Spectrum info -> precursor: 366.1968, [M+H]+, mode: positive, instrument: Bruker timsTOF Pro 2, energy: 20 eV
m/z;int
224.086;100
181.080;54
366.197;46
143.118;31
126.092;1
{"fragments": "224.086 C10H14N3OS+, 181.080 C9H13N2S+, 143.118 C7H15N2O+", "formula": "C17H27N5O2S", "smiles": "C1CCCN1c1nc(CCNC(=O)N2CCCC(CC(N)=O)C2)cs1", "name": "3-(carbamoylmethyl)-N-{2-[2-(pyrrolidin-1-yl)-1,3-thiazol-4-yl]ethyl}piperidine-1-carboxamide"}
